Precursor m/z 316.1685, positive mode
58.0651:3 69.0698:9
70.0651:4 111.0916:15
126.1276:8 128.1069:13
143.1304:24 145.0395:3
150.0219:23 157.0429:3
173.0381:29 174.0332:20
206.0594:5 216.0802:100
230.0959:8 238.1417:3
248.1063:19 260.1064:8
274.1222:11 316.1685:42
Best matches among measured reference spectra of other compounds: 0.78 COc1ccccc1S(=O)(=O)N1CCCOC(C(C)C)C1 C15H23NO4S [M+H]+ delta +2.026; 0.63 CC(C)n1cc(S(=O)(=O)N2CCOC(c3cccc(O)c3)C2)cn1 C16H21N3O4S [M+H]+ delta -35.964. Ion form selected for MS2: [M+H]+. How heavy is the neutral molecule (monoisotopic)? 315.1617. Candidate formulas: C13H27ClFNO4 (-0.1 ppm), C14H25N3O3S (-1.4 ppm), C12H19F2N7O (-2.2 ppm); 16 CHNOPSFCl formulas within 5 ppm. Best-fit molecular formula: C14H25N3O3S. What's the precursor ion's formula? C14H26N3O3S+. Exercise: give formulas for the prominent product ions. 216.0802 C8H14N3O2S+, 173.0381 C6H9N2O2S+, 143.1304 C8H17NO+. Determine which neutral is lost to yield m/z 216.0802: C6H12O. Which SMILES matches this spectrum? CC(C)C1CN(S(=O)(=O)c2cnn(C(C)C)c2)CCCO1. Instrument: Orbitrap ID-X. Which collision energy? NCE 20.
